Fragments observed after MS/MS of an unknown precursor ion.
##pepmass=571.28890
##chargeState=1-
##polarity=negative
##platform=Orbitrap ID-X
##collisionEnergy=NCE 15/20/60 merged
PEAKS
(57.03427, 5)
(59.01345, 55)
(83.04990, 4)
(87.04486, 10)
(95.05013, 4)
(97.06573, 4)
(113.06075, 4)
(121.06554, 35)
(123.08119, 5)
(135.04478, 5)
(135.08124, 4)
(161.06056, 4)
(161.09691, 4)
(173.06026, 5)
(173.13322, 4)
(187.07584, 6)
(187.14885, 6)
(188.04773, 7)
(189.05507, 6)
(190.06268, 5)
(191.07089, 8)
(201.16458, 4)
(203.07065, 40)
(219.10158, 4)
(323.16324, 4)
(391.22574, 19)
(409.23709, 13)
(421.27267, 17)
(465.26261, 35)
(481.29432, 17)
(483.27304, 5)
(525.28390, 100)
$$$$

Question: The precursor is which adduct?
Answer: [M+HCOO]-
Question: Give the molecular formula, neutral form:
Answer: C31H42O7
Question: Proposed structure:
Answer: CC(=O)OC1CC2(C)C(CCC3C4(C)C=CC(=O)C(C)C4C(O)C(=O)C32C)C1=C(CCC=C(C)C)C(=O)O
Question: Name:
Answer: Helvolinic acid
